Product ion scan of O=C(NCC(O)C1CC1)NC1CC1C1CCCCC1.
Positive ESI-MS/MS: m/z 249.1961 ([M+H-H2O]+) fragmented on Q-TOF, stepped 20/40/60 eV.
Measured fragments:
**tall** 81.0703 / 84.0811 / 140.1438 / 249.1968
**medium** 67.0546 / 79.0546 / 123.1171
**short** 65.0390 / 69.0575 / 77.0390 / 82.0655 / 83.0851 / 127.0865 / 139.0869
Ion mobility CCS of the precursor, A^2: 165.1
